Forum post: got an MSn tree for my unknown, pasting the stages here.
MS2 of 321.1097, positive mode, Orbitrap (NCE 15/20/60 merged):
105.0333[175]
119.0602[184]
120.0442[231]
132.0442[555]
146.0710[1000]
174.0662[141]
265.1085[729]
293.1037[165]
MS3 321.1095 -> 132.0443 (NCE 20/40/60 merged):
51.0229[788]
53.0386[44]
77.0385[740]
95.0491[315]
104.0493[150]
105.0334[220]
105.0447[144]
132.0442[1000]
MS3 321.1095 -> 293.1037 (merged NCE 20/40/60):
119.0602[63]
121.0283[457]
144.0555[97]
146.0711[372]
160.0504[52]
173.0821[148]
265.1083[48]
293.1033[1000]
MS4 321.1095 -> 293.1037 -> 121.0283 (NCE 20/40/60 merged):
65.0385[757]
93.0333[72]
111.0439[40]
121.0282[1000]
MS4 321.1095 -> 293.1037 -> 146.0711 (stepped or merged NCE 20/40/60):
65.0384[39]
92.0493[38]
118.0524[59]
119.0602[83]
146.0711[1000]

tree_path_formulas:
C16H13N6O2+ -(N2)-> C16H13N4O2+ -(C8H5NO2)-> C8H8N3+
adduct: [M+H]+
formula: C16H12N6O2
smiles: O=C(Cn1nnc2ccccc2c1=O)Nc1nc2ccccc2[nH]1
name: N-(1H-benzimidazol-2-yl)-2-(4-oxo-1,2,3-benzotriazin-3(4H)-yl)acetamide
